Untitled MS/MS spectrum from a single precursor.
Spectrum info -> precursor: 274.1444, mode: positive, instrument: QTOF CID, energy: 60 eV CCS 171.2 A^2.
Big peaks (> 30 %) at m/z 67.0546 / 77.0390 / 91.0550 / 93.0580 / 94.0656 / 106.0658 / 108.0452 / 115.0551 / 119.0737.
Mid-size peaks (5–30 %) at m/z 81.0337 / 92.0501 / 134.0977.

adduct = [M+H]+
neutral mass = 273.1365
precursor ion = C16H20NO3+
fragments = 115.0551 C9H7+, 108.0452 C6H6NO+, 106.0658 C7H8N+, 94.0656 C6H8N+, 77.0390 C6H5+
diagnostic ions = 77.0390 = phenyl
formula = C16H19NO3
rdbe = 8
groups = carboxylic acid; amide; benzene ring
smiles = CC(C)(C(=O)O)c1ccc(NC(=O)C2CC=CC2)cc1
